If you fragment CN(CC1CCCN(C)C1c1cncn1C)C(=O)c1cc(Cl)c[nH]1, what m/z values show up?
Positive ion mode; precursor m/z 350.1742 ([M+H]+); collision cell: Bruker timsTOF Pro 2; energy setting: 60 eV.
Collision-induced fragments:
82.066 41 C5H8N+
83.061 135 C4H7N2+
84.081 37 C5H10N+
94.066 171 C6H8N+
95.063 690 C5H7N2+
99.995 52 C4H3ClN+
108.082 129 C7H10N+
110.097 999 C7H12N+
120.082 45 C8H10N+
121.077 86
123.091 30 C7H11N2+
127.990 182 C5H3ClNO+
133.076 48 C8H9N2+
135.092 172 C8H11N2+
149.109 111
161.108 46
CCS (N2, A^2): 183.6
